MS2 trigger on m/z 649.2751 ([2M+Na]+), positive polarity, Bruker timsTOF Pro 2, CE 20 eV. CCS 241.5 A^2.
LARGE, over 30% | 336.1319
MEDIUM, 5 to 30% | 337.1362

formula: C17H19N3O3
fragments: 336.1319 C17H19N3NaO3+
